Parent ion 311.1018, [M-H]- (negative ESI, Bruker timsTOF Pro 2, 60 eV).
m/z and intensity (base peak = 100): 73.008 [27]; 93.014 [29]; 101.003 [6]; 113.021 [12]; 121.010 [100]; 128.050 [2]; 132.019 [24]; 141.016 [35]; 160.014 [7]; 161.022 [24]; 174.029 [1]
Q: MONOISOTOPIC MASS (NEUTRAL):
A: 312.1086
Q: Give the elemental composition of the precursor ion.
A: C15H14F3N2O2-
Q: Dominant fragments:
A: 161.022 C7H4F3O-; 141.016 C7H3F2O-; 132.019 C6H3F3-
Q: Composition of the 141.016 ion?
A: C7H3F2O-
Q: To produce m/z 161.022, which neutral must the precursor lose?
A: C8H10N2O
Q: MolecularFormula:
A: C15H15F3N2O2
Q: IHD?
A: 8
Q: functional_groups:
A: amide; nitrile; benzene ring; trifluoromethyl
Q: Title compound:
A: N-(2-cyano-2-methylethyl)-2-(prop-2-en-1-yloxy)-5-(trifluoromethyl)benzamide
Q: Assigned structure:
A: c1cc(C(F)(F)F)cc(C(=O)NCC(C)C#N)c1OCC=C
